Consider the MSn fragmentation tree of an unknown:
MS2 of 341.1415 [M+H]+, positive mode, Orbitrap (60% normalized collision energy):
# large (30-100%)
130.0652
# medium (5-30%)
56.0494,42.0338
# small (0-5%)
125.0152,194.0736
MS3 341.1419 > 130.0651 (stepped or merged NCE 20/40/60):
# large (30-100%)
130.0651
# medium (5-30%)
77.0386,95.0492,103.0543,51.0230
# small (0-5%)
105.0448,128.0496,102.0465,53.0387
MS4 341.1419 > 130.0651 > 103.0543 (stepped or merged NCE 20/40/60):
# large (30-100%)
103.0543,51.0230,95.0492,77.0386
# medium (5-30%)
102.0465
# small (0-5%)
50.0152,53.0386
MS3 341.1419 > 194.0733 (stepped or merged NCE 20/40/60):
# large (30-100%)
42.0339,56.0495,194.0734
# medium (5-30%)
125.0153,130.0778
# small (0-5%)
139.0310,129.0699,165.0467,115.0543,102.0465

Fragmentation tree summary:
C20H22ClN2O+ -(C11H14ClNO)-> C9H8N+ -(CHN)-> C8H7+
C20H22ClN2O+ -(C9H9NO)-> C11H13ClN+
- So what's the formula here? C20H21ClN2O
- Can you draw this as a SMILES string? c1(Cl)ccc(C2(O)CCN(Cc3c[nH]c4ccccc34)CC2)cc1
